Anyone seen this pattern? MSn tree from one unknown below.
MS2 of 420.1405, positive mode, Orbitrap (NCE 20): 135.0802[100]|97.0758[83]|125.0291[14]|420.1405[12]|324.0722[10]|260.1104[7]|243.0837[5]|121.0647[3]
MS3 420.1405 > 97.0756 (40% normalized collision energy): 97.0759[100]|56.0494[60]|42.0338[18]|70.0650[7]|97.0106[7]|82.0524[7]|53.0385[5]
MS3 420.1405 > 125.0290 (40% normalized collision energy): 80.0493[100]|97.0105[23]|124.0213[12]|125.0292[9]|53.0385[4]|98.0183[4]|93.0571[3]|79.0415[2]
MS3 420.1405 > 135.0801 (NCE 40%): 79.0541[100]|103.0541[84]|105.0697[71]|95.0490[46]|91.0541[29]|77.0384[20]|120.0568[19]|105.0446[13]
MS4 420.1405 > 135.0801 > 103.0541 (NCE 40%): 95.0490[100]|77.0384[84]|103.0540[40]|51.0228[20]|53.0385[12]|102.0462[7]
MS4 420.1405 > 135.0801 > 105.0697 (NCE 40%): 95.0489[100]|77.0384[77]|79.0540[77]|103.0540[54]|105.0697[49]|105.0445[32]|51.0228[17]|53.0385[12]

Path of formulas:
C20H26N3O3S2+ -(C15H17NO3S2)-> C5H9N2+
C20H26N3O3S2+ -(C14H19N2O3S)-> C6H7NS+
C20H26N3O3S2+ -(C11H15N3O2S2)-> C9H11O+ -(CH4O)-> C8H7+
C20H26N3O3S2+ -(C11H15N3O2S2)-> C9H11O+ -(CH2O)-> C8H9+
ADDUCT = [M+H]+
FORMULA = C20H25N3O3S2
SMILES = COc1ccc(CCS(=O)(=O)NCC(c2ccsc2)n2nc(C)cc2C)cc1
